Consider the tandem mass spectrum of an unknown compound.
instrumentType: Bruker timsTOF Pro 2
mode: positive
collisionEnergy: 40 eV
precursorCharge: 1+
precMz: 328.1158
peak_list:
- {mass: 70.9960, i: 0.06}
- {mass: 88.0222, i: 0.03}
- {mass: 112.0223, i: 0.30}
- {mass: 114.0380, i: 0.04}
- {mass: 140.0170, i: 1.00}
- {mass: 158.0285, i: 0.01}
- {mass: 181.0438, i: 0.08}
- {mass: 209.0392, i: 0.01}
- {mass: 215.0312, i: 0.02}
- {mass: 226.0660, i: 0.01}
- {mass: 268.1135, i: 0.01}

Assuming [M+H]+, subtracting the adduct gives 328.1158 - 1.0073 = 327.1085 Da for the neutral.
Of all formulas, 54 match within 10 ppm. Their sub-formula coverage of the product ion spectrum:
C9H16F3N7OS -1.2 ppm, 100%
C12H15F2N7S +2.3 ppm, 100%
C14H21N3O2S2 +3.1 ppm, 100%
Fragment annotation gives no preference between C14H21N3O2S2 and C12H15F2N7S; C14H21N3O2S2 is the formula (+3.1 ppm, RDBE 6).
Going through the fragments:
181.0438 C8H9N2OS+, loss of C6H13NOS
140.0170 C6H6NOS+, loss of C8H16N2OS
114.0380 C5H8NS+, loss of C9H14N2O2S
112.0223 C5H6NS+, loss of C9H16N2O2S
70.9960 C3H3S+, loss of C11H19N3O2S
Annotation: Cc1nc(C)c(C(=O)N2CSCC2C(=O)NC(C)(C)C)s1, C14H21N3O2S2
